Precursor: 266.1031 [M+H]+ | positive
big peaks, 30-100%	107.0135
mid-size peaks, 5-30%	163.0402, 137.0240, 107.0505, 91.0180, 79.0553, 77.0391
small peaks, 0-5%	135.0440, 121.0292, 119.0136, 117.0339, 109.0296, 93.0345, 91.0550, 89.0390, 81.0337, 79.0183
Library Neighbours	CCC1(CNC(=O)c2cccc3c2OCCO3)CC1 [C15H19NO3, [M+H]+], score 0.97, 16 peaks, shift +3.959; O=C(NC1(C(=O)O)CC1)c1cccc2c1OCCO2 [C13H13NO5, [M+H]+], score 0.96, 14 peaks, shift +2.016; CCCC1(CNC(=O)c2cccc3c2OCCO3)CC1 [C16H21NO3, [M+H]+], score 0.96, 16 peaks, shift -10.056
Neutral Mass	265.0950
Formula	C13H15NO5
Diagnostic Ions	77.0391 = phenyl
Smiles	c1ccc(C(=O)NCCCC(=O)O)c2c1OCCO2
Instrument	Bruker timsTOF Pro 2
Collision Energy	60 eV
Ccs	155.5
